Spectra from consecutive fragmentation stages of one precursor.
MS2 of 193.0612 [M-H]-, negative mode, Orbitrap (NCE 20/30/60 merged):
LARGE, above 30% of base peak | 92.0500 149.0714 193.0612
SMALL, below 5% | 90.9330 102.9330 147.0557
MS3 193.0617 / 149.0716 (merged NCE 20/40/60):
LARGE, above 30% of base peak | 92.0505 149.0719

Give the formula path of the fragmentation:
C9H9N2O3-, minus CO2 gives C8H9N2O-
{"formula": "C9H10N2O3", "name": "4-Aminohippuric acid", "smiles": "Nc1ccc(C(=O)NCC(=O)O)cc1", "reported_from": "Daphnia magna"}
